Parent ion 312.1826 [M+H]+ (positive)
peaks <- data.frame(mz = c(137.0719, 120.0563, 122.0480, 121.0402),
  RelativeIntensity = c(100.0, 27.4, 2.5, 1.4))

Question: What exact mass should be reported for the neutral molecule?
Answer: 311.1746
Question: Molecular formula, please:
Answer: C17H21N5O
Question: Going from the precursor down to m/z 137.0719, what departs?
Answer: C10H13N3
Question: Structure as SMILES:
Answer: CC(C)c1cc(C(=O)Nc2ccncc2C#N)nn1C(C)(C)C
Question: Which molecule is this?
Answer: 1-tert-butyl-N-(3-cyanopyridin-4-yl)-5-(propan-2-yl)-1H-pyrazole-3-carboxamide
Question: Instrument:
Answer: Bruker timsTOF Pro 2
Question: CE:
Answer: 40 eV
Question: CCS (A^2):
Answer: 183.6
